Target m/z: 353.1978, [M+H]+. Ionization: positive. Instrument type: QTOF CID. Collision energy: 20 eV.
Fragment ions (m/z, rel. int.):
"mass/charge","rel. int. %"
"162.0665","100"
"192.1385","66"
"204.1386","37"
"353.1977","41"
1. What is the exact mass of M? 352.1899
2. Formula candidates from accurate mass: C20H24N4O2 (+1.7 ppm), C19H29ClN2O2 (-3.5 ppm), C19H28O6 (+5.5 ppm), C15H22F2N8 (-8.6 ppm); 42 CHNOPSFCl formulas within 10 ppm
3. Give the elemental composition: C20H24N4O2
4. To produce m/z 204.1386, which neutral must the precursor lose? C7H7N3O
5. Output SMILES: COc1cccc(C2CCN(Cc3nc4ccc(OC)nc4[nH]3)CC2)c1
